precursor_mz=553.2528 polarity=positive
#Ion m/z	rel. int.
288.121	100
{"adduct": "[2M+Na]+", "neutral_mass": "265.1314", "formula": "C14H19NO4", "rdbe": "6", "instrument": "Bruker timsTOF Pro 2", "collision_energy": "20/40/60 eV combined", "ccs": "235.3"}
